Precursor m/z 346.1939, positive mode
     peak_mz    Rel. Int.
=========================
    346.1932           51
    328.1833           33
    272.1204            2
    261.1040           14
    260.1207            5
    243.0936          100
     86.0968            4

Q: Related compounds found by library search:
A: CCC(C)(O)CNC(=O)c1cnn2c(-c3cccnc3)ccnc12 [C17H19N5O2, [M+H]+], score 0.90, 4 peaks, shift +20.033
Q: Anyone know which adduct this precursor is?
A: [M+H]+
Q: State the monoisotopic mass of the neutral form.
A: 345.1853
Q: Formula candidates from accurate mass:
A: C17H29FNO3P (-0.8 ppm), C12H24FN9S (+2.0 ppm), C19H24FN3O2 (+4.0 ppm); 39 CHNOPSFCl formulas within 10 ppm
Q: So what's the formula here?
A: C19H24FN3O2
Q: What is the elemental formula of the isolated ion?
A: C19H25FN3O2+
Q: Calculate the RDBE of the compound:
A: 9
Q: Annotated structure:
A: CCCC(O)CNC(=O)c1nn(-c2ccc(F)cc2)c2c1CCCC2
Q: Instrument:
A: Bruker timsTOF Pro 2
Q: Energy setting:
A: 20 eV
